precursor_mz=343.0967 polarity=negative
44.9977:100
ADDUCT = [M+HCOO]-
CANDIDATE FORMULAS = C13H18N2O4S (-0.8 ppm), C13H24ClFS2 (-2.4 ppm), C10H16F2N2O6 (+2.9 ppm), C14H19O5P (+5.0 ppm); 19 CHNOPSFCl formulas within 5 ppm
FORMULA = C13H18N2O4S
PRECURSOR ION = C14H19N2O6S-
SMILES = CN(C)S(=O)(=O)c1ccc(C(=O)N2CC(CO)C2)cc1
INSTRUMENT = Orbitrap ID-X
COLLISION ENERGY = 60% (normalized)
